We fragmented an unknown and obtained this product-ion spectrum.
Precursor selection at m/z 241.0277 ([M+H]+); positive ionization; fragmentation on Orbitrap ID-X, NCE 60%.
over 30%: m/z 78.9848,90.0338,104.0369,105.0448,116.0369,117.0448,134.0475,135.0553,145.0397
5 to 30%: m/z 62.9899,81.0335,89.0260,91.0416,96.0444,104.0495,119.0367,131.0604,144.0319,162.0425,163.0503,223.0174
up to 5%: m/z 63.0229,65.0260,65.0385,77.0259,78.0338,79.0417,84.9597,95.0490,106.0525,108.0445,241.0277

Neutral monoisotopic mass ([M+H]+): 241.0277 - 1.0073 = 240.0204 Da
Of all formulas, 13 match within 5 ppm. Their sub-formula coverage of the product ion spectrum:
C9H8N2O4S -0.2 ppm, 99%
C12H5ClN4 +0.6 ppm, 43%
C8H6FN4O2P -3.4 ppm, 83%
C9H6ClFN4O -4.1 ppm, 78%
The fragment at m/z 62.9899 argues against C8H6FN4O2P, since only C9H8N2O4S gives a fit, namely CH3OS+.
C9H8N2O4S accounts for the largest share of fragment intensity and is selected (-0.2 ppm, RDBE 7).
Fragment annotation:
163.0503 C8H7N2O2+, loss of CH2O2S
162.0425 C8H6N2O2+, loss of CH3O2S
145.0397 C8H5N2O+, loss of CH4O3S
144.0319 C8H4N2O+, loss of CH5O3S
135.0553 C7H7N2O+, loss of C2H2O3S
134.0475 C7H6N2O+, loss of C2H3O3S
117.0448 C7H5N2+, loss of C2H4O4S
116.0369 C7H4N2+, loss of C2H5O4S
78.9848 CH3O2S+, loss of C8H6N2O2
Fragment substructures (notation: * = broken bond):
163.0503 *c1nc(C(=O)O)c2ccccn12
162.0425 *c1nc(C(=O)O)c2ccccn12
145.0397 *C(=O)c1nc(*)n2ccccc12
144.0319 *C(=O)c1nc(*)n2ccccc12
The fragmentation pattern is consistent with CS(=O)(=O)c1nc(C(=O)O)c2ccccn12, formula C9H8N2O4S.
